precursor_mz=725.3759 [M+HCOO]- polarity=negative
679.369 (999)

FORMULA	C36H56O12
SMILES	C1(OC(=O)C23CCC(C)(C)C(O)C2C2=CCC4C5(C)CC(O)C(O)C(C)(C(=O)O)C5CCC4(C)C2(C)CC3)OC(CO)C(O)C(O)C1O
NAME	Bartogenic acid 28-O-b-D-glucopyranosyl
REPORTED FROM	Quercus robur, Barringtonia acutangula
INSTRUMENT	Orbitrap ID-X
COLLISION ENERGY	20% (normalized)
